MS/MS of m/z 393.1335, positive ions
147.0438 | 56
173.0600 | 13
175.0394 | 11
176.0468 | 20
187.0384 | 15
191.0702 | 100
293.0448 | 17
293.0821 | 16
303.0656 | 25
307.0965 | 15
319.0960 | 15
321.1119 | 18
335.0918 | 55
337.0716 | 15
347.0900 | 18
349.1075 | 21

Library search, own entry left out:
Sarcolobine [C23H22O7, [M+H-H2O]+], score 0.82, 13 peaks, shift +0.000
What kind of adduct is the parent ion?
[M+H-H2O]+
Formula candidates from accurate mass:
C23H22O7 (+0.6 ppm), C11H23ClN10O3S (+1.0 ppm), C10H25Cl2FN8O4 (+2.0 ppm), C24H18N4O3 (-2.7 ppm), C17H31O5PS2 (+4.2 ppm); 97 CHNOPSFCl formulas within 5 ppm
Elemental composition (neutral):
C23H22O7
Instrument:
Orbitrap ID-X
CE:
NCE 60
